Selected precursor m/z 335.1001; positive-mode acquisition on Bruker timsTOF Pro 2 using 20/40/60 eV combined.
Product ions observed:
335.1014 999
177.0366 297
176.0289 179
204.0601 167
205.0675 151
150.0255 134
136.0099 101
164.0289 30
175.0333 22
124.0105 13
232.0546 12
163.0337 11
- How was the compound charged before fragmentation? [M+H]+
- Elemental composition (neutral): C15H18N4OS2
- Structure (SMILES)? O=C(C1CCCN1c1ncnc2ccsc12)N1CCSCC1
